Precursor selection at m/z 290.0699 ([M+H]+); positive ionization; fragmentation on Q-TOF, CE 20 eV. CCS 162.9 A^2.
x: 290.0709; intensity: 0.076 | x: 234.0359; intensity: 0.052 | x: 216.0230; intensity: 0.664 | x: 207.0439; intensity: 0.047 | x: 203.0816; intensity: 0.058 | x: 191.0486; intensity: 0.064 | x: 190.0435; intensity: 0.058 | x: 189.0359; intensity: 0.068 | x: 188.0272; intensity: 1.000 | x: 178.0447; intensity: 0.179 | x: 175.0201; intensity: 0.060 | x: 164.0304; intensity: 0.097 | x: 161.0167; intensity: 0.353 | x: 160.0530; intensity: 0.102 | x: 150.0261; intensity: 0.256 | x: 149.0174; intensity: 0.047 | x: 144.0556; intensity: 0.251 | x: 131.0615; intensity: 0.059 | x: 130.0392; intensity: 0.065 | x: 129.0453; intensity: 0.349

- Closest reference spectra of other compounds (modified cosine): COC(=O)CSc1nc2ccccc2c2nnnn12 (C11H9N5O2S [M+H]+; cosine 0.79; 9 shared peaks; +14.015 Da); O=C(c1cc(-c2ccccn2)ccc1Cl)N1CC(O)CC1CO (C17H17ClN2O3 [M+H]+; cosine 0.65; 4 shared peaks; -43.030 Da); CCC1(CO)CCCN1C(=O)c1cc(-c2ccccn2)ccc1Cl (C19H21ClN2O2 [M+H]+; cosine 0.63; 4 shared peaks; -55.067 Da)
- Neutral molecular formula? C12H11N5O2S
- Elucidated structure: CCOC(=O)CSc1nc2ccccc2c2nnnn12
